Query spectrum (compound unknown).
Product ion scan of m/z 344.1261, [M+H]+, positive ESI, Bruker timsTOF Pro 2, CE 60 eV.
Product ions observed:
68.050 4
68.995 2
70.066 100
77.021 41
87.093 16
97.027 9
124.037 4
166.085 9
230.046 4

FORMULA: C12H20F3N3O3S
SMILES: O=C(C1CCCN1S(=O)(=O)CCC(F)(F)F)N1CCNCC1
